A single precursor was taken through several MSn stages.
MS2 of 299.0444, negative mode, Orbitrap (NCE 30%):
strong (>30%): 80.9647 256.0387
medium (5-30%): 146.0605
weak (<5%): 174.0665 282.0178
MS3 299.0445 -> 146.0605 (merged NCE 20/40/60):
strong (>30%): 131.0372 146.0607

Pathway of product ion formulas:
C10H11N4O5S- -(CH3N3O4S)-> C9H8NO-
ADDUCT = [M-H]-
FORMULA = C10H12N4O5S
SMILES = CN1c2cc(O)c(N=NC(N)=O)cc2CC1S(=O)(=O)O
NAME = Carbazochrome sulfonic acid
